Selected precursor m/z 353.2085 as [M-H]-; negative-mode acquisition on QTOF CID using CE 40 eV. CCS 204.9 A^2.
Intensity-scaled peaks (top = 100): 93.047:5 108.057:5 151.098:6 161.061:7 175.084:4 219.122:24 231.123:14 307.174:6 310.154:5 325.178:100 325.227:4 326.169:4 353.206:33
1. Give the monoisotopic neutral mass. 354.2168
2. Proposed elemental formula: C19H26N6O
3. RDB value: 10
4. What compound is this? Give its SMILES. CC1CN(c2ccccn2)CC1C(=O)NCc1nnc(C2CCC2)n1C
